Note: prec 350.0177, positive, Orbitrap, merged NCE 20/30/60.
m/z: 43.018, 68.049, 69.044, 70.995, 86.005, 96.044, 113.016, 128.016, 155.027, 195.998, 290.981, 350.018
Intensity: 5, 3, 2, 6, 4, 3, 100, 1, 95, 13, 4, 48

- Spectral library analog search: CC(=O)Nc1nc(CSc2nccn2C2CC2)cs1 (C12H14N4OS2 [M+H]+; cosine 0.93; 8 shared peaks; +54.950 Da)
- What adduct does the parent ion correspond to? [M+H]+
- Determine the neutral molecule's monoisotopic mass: 349.0110
- Formulas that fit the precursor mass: C15H12ClN3OS2 (-1.7 ppm), C12H13ClNO7P (-4.0 ppm), C18H5F2N3OS (-4.9 ppm), C8H8F4N3O6P (+5.0 ppm); 61 CHNOPSFCl formulas within 5 ppm
- Composition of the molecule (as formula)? C15H12ClN3OS2
- Groups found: amide; thioether; benzene ring; pyridine; thiazole; aryl chloride
- Propose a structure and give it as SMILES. CC(=O)Nc1nc(CSc2ccnc3cc(Cl)ccc23)cs1
